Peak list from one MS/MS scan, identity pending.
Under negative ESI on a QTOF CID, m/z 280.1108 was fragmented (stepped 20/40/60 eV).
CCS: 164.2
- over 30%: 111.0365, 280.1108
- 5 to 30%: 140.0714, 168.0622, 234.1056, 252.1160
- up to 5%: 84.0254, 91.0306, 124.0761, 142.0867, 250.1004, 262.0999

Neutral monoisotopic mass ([M-H]-): 280.1108 + 1.0073 = 281.1181 Da
Q: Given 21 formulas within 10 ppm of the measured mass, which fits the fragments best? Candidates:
C13H16FN3O3 +1.8 ppm, 89%
C10H17F2N3O4 -2.3 ppm, 84%
C8H17ClFN7O +4.8 ppm, 84%
Top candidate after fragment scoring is C13H16FN3O3 at +1.8 ppm with RDBE 7.
Main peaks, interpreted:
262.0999 C13H13FN3O2-, loss of water (H2O)
252.1160 C12H15FN3O2-, loss of carbon monoxide (CO)
234.1056 C12H13FN3O-, loss of CH2O2
140.0714 C7H10NO2-, loss of C6H5FN2O
111.0365 C5H4FN2-, loss of C8H11NO3
Each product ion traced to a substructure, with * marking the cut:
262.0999 *C1CCCCN(CC(=O)Nc2ccc(F)cn2)C1=O
140.0714 *CN1CCCCC(O)C1=O
111.0365 *Nc1ccc(F)cn1
The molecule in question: N-(5-fluoropyridin-2-yl)-2-(3-hydroxy-2-oxoazepan-1-yl)acetamide (C13H16FN3O3), SMILES O=C(CN1CCCCC(O)C1=O)Nc1ccc(F)cn1.
